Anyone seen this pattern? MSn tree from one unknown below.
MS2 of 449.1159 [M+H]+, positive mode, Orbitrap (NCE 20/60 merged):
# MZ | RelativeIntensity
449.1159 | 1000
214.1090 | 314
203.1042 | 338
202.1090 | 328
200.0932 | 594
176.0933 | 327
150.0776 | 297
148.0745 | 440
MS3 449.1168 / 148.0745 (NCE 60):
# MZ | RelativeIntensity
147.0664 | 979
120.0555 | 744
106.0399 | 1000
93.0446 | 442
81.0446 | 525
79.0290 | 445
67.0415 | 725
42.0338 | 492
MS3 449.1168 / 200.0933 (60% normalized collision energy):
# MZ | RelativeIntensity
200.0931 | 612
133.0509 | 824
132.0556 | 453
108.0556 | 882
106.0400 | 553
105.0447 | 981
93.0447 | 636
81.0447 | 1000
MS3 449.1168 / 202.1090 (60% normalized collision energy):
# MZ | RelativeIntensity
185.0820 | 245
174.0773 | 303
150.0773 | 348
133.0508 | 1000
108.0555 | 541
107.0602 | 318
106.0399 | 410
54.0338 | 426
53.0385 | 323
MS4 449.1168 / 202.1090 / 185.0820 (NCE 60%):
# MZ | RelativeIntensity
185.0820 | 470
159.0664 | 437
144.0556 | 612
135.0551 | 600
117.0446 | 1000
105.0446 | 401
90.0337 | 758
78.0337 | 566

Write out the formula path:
C19H22ClN6O3S+, minus C9H12ClNO3S gives C10H10N5+
C19H22ClN6O3S+, minus C9H10ClNO3S gives C10H12N5+, minus H3N gives C10H9N4+
- Candidate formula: C19H21ClN6O3S
- SMILES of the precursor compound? COc1ccc(Cl)cc1S(=O)(=O)N1CC2CN(c3ncnc4c3ncn4C)CC2C1
- Identity: 6-[5-(5-chloro-2-methoxybenzenesulfonyl)-octahydropyrrolo[3,4-c]pyrrol-2-yl]-9-methyl-9H-purine
